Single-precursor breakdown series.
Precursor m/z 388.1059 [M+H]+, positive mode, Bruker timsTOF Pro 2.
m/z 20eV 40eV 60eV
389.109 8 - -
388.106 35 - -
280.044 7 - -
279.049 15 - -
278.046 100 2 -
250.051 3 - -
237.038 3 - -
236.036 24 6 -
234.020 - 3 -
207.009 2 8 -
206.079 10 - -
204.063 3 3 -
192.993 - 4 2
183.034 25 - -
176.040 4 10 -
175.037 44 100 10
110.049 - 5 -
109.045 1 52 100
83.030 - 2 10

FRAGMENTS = 278.046 C11H11F3NO2S+; 206.079 C9H11F3NO+; 183.034 C6H7N4OS+; 175.037 C8H6F3O+
FORMULA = C15H16F3N5O2S
SMILES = CN(Cc1ccccc1OC(F)(F)F)C(=O)CSc1nnnn1C1CC1
